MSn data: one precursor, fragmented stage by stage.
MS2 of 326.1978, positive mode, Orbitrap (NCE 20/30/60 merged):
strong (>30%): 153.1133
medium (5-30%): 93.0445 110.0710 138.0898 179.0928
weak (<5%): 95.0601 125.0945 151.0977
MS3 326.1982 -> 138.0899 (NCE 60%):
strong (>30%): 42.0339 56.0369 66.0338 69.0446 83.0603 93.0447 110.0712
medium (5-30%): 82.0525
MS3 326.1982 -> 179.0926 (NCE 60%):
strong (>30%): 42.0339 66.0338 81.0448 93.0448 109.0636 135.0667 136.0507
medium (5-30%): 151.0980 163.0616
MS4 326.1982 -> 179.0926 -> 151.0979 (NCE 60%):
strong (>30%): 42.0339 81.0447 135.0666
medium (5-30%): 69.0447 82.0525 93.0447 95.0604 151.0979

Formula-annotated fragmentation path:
C18H24N5O+ -(C12H14NO)-> C6H10N4+
C18H24N5O+ -(C10H13N)-> C8H11N4O+ -(CO)-> C7H11N4+
Q: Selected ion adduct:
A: [M+H]+
Q: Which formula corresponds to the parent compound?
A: C18H23N5O
Q: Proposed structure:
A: Cc1cc(NC(=O)NC2Cc3ccccc3C2C)c(N(C)C)nn1
